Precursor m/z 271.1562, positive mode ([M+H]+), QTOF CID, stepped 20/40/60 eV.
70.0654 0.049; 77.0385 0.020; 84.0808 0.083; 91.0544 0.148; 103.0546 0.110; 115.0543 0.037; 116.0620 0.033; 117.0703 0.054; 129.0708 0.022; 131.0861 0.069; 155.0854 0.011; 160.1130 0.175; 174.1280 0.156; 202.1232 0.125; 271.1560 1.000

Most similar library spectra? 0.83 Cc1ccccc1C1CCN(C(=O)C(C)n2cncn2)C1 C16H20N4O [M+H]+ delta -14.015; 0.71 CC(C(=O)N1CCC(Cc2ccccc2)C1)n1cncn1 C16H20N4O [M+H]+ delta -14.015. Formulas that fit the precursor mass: C15H18N4O (+3.2 ppm), C10H24FN2O3P (-7.2 ppm), C12H24F2O2S (+8.9 ppm); 16 CHNOPSFCl formulas within 10 ppm. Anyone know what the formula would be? C15H18N4O. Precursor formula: C15H19N4O+. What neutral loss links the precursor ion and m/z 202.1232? C2H3N3. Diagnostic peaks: 91.0544 = benzyl/tropylium, 84.0808 = tetrahydropyridinium (piperidine type). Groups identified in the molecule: amide; benzene ring; piperidine. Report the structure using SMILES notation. O=C(Cn1cncn1)N1CCC(c2ccccc2)CC1.
